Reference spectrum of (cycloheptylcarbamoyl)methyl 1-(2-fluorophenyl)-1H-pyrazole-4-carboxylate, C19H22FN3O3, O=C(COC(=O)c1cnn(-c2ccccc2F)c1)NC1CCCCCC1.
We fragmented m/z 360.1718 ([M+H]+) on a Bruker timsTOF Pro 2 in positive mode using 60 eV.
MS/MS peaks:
189.046	100	C10H6FN2O+
134.040	59
122.040	42
95.029	17	C6H4F+
161.051	17	C9H6FN2+
141.045	16	C9H5N2+
162.036	15
107.029	14
133.045	13
114.034	12
118.029	12
147.036	10
163.033	8
160.044	7	C9H5FN2+
146.040	6	C9H5FN+
102.034	4
169.040	4	C10H5N2O+
137.051	3
120.024	3
75.023	3	C6H3+
CCS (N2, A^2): 195.5
